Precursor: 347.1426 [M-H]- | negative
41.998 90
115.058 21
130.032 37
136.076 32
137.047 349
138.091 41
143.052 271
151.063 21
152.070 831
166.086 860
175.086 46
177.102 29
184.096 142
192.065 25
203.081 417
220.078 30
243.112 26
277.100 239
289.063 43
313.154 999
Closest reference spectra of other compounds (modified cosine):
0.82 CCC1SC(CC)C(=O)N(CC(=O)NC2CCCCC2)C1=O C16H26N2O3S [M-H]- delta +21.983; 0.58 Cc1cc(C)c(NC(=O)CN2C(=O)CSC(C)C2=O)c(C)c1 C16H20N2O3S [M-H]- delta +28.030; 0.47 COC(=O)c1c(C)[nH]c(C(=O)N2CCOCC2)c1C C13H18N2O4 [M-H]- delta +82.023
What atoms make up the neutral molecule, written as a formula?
C18H24N2O3S
MS2 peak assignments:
313.154 C18H21N2O3-, 166.086 C9H12NO2-, 152.070 C8H10NO2-
Detected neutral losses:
H2S (hydrogen sulfide) to 313.154
2D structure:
CCC1SC(CC)C(=O)N(CC(=O)Nc2cccc(C)c2C)C1=O
Instrument:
Orbitrap ID-X
CE:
NCE 30%
